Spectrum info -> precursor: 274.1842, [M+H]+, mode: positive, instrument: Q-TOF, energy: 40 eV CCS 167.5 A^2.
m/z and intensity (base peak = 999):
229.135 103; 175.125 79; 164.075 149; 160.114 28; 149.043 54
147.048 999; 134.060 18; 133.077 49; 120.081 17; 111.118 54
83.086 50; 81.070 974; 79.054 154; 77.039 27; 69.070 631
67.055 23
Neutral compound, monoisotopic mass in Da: 273.1763
Formulas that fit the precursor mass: C12H21F2N5 (+1.5 ppm), C14H27NO2S (+2.5 ppm), C9H22F3N5O (-2.6 ppm)
Determine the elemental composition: C14H27NO2S
MS2 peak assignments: 164.075 C6H14NO2S+, 147.048 C6H11O2S+, 81.070 C6H9+, 79.054 C6H7+, 69.070 C5H9+
Inferred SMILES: C1CC(CNC2CCC(C)C(C)C2)CCS1(=O)=O
